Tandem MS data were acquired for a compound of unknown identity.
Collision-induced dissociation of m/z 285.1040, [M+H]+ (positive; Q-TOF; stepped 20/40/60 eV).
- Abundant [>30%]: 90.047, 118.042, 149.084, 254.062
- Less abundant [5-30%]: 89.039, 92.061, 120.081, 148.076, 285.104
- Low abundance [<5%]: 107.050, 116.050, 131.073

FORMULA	C16H13FN2O2
SMILES	CNC(=O)c1ccc(COc2cccc(F)c2C#N)cc1
